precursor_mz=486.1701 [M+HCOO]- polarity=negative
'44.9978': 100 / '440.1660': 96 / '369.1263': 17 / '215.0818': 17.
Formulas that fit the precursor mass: C23H27N3O4S (-0.7 ppm), C23H30ClF2NOS (+3.2 ppm), C21H26F3N3O2S (+4.8 ppm); 95 CHNOPSFCl formulas within 5 ppm
What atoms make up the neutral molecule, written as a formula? C23H27N3O4S
Rings/DBs: 12
Functional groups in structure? amide; sulfonamide; benzene ring; piperidine
Structure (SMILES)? CCNC(=O)C1Cc2ccccc2N1C(=O)c1ccc(S(=O)(=O)N2CCCCC2)cc1
Instrument: Orbitrap ID-X
CE: NCE 20%
